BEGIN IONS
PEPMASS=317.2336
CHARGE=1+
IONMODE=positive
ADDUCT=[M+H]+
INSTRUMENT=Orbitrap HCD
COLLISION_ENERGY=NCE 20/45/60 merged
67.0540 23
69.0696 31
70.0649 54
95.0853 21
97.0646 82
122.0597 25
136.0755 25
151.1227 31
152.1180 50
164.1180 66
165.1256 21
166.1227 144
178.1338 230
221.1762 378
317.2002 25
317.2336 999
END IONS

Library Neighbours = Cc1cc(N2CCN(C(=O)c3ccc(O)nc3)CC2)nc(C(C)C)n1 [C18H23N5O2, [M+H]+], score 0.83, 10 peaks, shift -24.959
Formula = C18H28N4O
Precursor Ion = C18H29N4O+
Groups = amide, piperazine, pyrimidine
Smiles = Cc1cc(N2CCN(C(=O)C3CC3(C)C)CC2)nc(C(C)C)n1
